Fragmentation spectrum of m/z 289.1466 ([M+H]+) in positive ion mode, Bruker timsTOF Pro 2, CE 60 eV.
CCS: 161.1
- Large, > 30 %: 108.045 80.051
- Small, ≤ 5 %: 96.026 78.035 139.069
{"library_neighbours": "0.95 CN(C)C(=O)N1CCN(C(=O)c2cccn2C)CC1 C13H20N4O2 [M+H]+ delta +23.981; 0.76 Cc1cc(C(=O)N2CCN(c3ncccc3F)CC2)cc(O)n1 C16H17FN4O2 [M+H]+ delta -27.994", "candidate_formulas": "C14H24O4S (-0.7 ppm), C15H17FN4O (+2.4 ppm), C7H21FN6O3S (+4.6 ppm), C9H19F3N4O3 (-5.6 ppm); 23 CHNOPSFCl formulas within 10 ppm", "formula": "C15H17FN4O", "fragments": "108.045 C6H6NO+, 96.026 C5H3FN+", "smiles": "c1nc(N2CCN(C(=O)c3cccn3C)CC2)ccc1F", "name": "1-(5-fluoropyridin-2-yl)-4-(1-methyl-1H-pyrrole-2-carbonyl)piperazine"}
